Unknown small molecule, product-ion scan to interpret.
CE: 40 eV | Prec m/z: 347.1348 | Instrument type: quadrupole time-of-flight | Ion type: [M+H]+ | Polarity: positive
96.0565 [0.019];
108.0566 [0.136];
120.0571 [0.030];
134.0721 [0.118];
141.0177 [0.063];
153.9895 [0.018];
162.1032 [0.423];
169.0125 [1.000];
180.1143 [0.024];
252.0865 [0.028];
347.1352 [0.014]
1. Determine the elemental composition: C17H19FN4OS
2. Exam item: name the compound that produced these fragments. 2-fluoro-6-(methylsulfanyl)-N-[1-(pyridazin-3-yl)piperidin-3-yl]benzamide
3. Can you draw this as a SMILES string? CSc1cccc(F)c1C(=O)NC1CCCN(c2cccnn2)C1
